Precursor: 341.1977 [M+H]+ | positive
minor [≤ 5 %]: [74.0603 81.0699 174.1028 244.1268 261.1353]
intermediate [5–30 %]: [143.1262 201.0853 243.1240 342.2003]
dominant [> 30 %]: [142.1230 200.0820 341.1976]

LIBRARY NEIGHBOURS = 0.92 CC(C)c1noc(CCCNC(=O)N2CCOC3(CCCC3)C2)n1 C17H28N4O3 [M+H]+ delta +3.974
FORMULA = C19H24N4O2
SMILES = Cn1cc(-c2ccccc2)c(NC(=O)N2CCOCC2C2CCC2)n1
INSTRUMENT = Bruker timsTOF Pro 2
COLLISION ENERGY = 20 eV
CCS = 182.6
